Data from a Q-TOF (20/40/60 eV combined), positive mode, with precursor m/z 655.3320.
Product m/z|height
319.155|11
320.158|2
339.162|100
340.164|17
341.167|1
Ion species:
[2M+Na]+
Based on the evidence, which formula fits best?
C14H22F2N4O2
